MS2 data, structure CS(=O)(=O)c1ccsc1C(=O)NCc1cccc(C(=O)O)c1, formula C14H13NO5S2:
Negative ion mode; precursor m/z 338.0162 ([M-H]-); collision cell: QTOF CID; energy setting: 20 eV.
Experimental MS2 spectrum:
MZ <- c(113.007, 132.046, 160.973, 176.035)
relInt <- c(3, 23, 79, 100)
ion <- c("C5H5OS-", "C8H6NO-", "C5H5O2S2-", "C9H6NO3-")
Ion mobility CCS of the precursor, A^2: 174.7
